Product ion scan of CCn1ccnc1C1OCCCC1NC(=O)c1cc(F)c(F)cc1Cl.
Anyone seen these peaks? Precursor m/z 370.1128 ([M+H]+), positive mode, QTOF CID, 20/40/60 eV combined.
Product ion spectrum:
370.114  100% (C17H19ClF2N3O2+) / 352.103  5% (C17H17ClF2N3O+) / 285.061  3% / 179.119  59% / 174.977  38% (C7H2ClF2O+) / 161.108  2% (C10H13N2+) / 151.124  2% / 151.087  13% / 149.108  3% / 146.981  8% (C6H2ClF2+) / 137.072  5% / 133.076  2% (C8H9N2+) / 123.092  3% (C7H11N2+) / 123.056  3% / 121.076  2% (C7H9N2+) / 110.084  11% (C6H10N2+) / 109.076  7% (C6H9N2+) / 97.077  3% (C5H9N2+) / 82.053  8% (C4H6N2+) / 81.046  4%
CCS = 180.6
